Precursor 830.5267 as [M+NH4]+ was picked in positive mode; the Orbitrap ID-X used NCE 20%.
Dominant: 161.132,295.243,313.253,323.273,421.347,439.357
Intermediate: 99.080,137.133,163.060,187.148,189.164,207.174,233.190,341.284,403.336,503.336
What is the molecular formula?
C43H72O14
To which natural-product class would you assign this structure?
Terpenoids; Triterpenoids
Substance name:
Karaviloside V
Suggested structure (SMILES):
COC1C=C2C(CCC(OC3OC(CO)C(O)C(O)C3O)C2(C)C)C2(C)CCC3(C)C(C(C)C(O)C(C=C(C)C)OC4OC(CO)C(O)C(O)C4O)CCC3(C)C12
Most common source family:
Cucurbitaceae
